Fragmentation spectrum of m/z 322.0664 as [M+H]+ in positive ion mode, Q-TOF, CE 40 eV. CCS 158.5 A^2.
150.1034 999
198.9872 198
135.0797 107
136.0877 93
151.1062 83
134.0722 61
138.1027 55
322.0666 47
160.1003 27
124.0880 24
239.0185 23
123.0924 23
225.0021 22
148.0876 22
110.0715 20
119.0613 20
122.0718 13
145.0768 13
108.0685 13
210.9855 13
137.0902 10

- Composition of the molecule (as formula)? C13H16BrN5
- Major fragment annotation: 198.9872 C7H8BrN2+, 150.1034 C8H12N3+, 136.0877 C7H10N3+, 135.0797 C7H9N3+, 134.0722 C7H8N3+
- Predicted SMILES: Cn1cnnc1C1CCCN(c2ncccc2Br)C1
- Library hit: 3-bromo-2-[3-(4-methyl-4H-1,2,4-triazol-3-yl)piperidin-1-yl]pyridine
